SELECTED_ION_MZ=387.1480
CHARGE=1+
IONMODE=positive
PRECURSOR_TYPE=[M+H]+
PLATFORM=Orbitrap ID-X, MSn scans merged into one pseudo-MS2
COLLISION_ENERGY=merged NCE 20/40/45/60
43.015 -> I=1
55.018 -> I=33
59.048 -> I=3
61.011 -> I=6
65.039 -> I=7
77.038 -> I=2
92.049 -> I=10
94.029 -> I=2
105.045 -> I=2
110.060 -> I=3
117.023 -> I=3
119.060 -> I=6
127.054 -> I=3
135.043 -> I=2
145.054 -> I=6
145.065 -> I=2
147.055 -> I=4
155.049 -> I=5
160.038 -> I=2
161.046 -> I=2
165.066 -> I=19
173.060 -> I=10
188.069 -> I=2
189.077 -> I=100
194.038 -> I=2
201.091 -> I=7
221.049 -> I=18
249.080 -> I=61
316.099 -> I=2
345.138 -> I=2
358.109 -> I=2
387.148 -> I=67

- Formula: C19H22N4O3S
- Suggested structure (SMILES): c12nc(SCC)nn1C(c1ccc(O)c(OCC)c1)C1=C(CCCC1=O)N2
